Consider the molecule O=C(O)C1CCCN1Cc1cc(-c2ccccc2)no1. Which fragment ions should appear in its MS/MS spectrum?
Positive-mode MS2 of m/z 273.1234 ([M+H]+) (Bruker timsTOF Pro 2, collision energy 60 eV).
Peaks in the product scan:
30-100%: [70.0661 77.0393 100.0766 104.0503]
5-30%: [79.0547 82.0656 102.0469 103.0546 105.0339 106.0664 127.0548 128.0647 130.0660]
0-5%: [80.0501 83.0738 91.0545 116.0496 117.0575 144.0451 156.0816]
